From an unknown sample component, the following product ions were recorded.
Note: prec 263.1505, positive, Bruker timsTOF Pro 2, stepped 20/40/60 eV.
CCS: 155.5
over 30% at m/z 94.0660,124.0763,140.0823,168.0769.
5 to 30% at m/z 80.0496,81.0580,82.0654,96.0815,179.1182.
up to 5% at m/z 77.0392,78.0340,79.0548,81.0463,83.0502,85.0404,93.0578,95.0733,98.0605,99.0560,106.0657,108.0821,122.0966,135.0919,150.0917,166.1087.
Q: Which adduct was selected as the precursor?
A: [M+H]+
Q: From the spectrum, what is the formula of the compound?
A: C13H18N4O2
Q: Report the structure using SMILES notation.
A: Cc1nnc(CN2CCOCC2c2cccn2C)o1
